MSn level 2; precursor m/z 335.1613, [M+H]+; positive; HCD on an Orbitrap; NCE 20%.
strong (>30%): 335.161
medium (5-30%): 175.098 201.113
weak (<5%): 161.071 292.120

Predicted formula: C18H18N6O
Elucidated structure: c1cccc2oc(N3CCN(c4nccn5nc(C)cc45)CC3)nc12
What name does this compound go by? 2-(4-{2-methylpyrazolo[1,5-a]pyrazin-4-yl}piperazin-1-yl)-1,3-benzoxazole
